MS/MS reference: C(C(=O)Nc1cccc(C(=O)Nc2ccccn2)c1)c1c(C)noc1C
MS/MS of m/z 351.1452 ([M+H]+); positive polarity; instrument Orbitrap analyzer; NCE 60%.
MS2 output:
- S [>30%]: 110.0597; 96.0441; 68.0492
- M [5-30%]: 257.0917; 160.0754; 159.0914; 146.0597; 146.0234; 132.0805; 120.0441; 118.0648; 106.0649; 92.0492; 82.0649; 78.0336; 43.0178
